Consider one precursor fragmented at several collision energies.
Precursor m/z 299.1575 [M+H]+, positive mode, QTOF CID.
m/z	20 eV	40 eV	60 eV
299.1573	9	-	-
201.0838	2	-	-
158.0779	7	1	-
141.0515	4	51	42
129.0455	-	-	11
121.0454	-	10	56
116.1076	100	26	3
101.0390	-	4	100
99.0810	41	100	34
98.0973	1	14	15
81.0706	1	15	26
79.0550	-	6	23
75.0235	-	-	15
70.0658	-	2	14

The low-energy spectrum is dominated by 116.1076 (C6H14NO+), the high-energy spectrum by 101.0390 (C8H5+).
Q: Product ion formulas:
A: 141.0515 C8H7F2+; 121.0454 C8H6F+; 116.1076 C6H14NO+; 101.0390 C8H5+; 99.0810 C6H11O+; 98.0973 C6H12N+; 81.0706 C6H9+; 70.0658 C4H8N+
Q: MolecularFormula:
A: C15H20F2N2O2
Q: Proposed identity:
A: 1-[2-(2,4-difluorophenyl)ethyl]-3-[1-(oxolan-2-yl)ethyl]urea
Q: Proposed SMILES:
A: CC(NC(=O)NCCc1ccc(F)cc1F)C1CCCO1
